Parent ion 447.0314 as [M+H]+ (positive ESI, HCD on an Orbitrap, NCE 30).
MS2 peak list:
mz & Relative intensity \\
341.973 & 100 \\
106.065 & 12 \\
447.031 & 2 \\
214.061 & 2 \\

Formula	C18H15IN4O2
Smiles	COc1cc2c(cc1I)ncc1[nH]c(=O)n(C(C)c3ccccn3)c12
